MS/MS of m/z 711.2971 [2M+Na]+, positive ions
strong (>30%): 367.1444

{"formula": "C19H21FN2O3", "instrument": "Bruker timsTOF Pro 2", "collision_energy": "60 eV", "ccs": "261.7"}
